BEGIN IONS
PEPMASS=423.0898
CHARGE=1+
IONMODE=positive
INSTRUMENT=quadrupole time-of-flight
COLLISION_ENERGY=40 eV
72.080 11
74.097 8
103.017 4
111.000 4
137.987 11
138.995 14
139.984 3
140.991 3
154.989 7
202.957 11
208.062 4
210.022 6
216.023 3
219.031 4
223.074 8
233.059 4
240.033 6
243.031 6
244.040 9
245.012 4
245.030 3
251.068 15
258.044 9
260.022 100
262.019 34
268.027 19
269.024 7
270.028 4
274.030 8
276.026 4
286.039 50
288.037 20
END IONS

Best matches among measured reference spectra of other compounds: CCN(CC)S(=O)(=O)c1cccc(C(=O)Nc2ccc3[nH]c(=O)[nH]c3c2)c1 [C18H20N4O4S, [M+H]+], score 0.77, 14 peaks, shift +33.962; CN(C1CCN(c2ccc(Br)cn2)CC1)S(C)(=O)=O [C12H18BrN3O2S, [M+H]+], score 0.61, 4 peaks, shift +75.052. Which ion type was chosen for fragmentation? [M+H]+. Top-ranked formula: C18H19ClN4O4S. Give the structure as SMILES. CCN(CC)S(=O)(=O)c1cc(C(=O)Nc2ccc3[nH]c(=O)[nH]c3c2)ccc1Cl.
